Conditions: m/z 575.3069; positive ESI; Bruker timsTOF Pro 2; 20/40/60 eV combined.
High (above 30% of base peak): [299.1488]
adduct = [2M+Na]+
formula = C14H20N4O2
precursor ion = C28H40N8NaO4+
